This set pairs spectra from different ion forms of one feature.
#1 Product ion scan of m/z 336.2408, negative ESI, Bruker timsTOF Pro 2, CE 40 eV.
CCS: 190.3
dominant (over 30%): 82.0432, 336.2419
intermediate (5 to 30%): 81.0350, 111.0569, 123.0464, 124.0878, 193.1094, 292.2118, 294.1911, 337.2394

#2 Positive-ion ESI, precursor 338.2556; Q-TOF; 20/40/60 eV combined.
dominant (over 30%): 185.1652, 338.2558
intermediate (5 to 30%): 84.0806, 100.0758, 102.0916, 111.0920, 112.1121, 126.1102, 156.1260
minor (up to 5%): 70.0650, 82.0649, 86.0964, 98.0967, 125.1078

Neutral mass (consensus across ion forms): 337.2481 from 336.2408 as [M-H]-, 337.2483 from 338.2556 as [M+H]+
{"formula": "C17H31N5O2", "fragments": "from the [M+H]+ precursor, 185.1652 C10H21N2O+, 111.0920 C6H11N2+, 102.0916 C5H12NO+, 100.0758 C5H10NO+, 84.0806 C5H10N+", "smiles": "CCCn1[nH]ccc1=NC(=O)CN1CCN(CC(C)O)C(CC)C1"}
